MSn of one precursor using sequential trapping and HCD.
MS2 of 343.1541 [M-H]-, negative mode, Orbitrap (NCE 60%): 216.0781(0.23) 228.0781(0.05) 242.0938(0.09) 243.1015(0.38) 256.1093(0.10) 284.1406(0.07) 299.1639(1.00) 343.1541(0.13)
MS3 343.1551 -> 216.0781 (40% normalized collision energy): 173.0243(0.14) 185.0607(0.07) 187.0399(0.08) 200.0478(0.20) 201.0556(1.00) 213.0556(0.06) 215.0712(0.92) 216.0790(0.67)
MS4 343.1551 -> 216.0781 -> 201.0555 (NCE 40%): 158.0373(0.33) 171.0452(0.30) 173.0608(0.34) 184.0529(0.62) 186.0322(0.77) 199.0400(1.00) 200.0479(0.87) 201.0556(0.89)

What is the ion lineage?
C20H23O5- -(C7H11O2)-> C13H12O3- -(CH3)-> C12H9O3-
- Give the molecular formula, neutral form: C20H24O5
- Predicted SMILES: CC(C)c1cc2c(c(O)c1O)C13CCCC(C)(C)C1C(OC3=O)C2=O
- Which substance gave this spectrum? Galdosol
